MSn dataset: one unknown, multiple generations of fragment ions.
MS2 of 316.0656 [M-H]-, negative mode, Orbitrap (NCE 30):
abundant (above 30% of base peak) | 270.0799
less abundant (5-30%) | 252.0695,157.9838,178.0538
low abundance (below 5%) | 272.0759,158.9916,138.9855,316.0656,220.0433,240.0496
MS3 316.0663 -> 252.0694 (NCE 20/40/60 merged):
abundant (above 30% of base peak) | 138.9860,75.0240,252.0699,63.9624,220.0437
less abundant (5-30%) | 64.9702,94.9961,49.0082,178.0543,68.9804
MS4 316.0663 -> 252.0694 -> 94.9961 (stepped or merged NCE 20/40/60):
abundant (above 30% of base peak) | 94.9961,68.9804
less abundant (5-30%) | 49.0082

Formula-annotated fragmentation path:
C13H15FNO5S- -(CHFO2)-> C12H14NO3S-
formula	C13H16FNO5S
smiles	COC1CCN(S(=O)(=O)c2ccc(C(=O)O)cc2F)CC1
